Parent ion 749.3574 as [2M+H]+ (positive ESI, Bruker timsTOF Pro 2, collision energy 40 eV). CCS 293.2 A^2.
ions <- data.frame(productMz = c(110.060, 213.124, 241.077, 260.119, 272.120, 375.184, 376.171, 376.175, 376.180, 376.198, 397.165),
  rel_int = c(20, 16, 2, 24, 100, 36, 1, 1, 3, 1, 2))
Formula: C19H23FN4O3. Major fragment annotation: 272.120 C15H15FN3O+; 260.119 C14H15FN3O+; 110.060 C6H8NO+. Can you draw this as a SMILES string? COC(C)C(=O)NCC1CC(=O)N(C)C1c1cnn(-c2ccc(F)cc2)c1. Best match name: N-{[(2R,3S)-2-[1-(4-fluorophenyl)-1H-pyrazol-4-yl]-1-methyl-5-oxopyrrolidin-3-yl]methyl}-2-methoxypropanamide.
